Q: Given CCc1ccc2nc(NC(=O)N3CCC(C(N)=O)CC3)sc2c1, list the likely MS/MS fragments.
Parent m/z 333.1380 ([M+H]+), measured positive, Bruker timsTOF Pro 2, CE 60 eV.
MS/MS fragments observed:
abundant, above 30% of base peak at m/z 162.0255 205.0438 177.0124 112.0760 190.0202 150.0013 84.0809.
less abundant, 5-30% at m/z 178.0327 118.0527 136.0230 150.0383 94.0655 149.0177 67.0546 145.0524 134.0605 117.0573 207.0387.
low abundance, below 5% at m/z 135.0279.
CCS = 181.4
